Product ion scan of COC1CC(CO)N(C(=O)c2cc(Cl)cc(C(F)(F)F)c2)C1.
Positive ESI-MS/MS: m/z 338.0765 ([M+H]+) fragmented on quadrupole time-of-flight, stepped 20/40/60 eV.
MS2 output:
tall: 178.9880	206.9832	320.0673	338.0770 | medium: 288.0404 | short: 144.0192	193.0033
